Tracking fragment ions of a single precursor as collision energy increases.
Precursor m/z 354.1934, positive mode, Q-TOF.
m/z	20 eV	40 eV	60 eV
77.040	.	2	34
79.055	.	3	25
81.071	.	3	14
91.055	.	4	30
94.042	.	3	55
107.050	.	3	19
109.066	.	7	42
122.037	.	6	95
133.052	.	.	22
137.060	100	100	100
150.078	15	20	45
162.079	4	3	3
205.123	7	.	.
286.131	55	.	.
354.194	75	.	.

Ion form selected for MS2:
[M+H]+
Top-ranked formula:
C19H23N5O2
Which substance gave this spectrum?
N-{[2-(cyclopentyloxy)-3-methoxyphenyl]methyl}-1-methyl-1H-pyrazolo[3,4-d]pyrimidin-4-amine
Structure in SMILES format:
COc1cccc(CNc2ncnc3c2cnn3C)c1OC1CCCC1
